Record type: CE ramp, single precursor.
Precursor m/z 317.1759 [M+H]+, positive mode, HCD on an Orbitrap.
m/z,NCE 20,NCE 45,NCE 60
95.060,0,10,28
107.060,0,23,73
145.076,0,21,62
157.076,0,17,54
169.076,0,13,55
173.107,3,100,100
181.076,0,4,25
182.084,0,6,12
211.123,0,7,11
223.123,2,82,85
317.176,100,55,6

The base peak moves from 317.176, C20H21N4+, at the lowest energy to 173.107, C11H13N2+, at the highest.
Q: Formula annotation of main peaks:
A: 223.123 C15H15N2+, 211.123 C14H15N2+, 182.084 C12H10N2+, 181.076 C12H9N2+, 173.107 C11H13N2+, 169.076 C11H9N2+, 157.076 C10H9N2+, 145.076 C9H9N2+
Q: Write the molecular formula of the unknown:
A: C20H20N4
Q: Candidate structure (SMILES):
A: c1ccc(N2CC3CCN(c4nccc5ccccc45)C3C2)nc1
